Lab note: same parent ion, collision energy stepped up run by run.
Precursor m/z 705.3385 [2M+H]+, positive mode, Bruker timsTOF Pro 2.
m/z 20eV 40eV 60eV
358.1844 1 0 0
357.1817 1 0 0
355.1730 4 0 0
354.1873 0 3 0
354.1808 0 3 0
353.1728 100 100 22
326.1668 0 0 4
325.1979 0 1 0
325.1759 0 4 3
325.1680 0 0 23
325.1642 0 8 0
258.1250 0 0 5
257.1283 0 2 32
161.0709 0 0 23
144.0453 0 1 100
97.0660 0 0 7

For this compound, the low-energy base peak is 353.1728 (C18H21N6O2+) and the high-energy base peak is 144.0453 (C9H6NO+).
What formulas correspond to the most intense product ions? 353.1728 C18H21N6O2+; 161.0709 C9H9N2O+; 144.0453 C9H6NO+
Formula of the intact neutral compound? C18H20N6O2
Connectivity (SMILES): C1(NC(=O)c2ccc(-n3ccnn3)cc2)CC(Cn2ccnc2)CC1O
Library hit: rac-N-[(1R,2R)-2-hydroxy-4-[(1H-imidazol-1-yl)methyl]cyclopentyl]-4-(1H-1,2,3-triazol-1-yl)benzamide
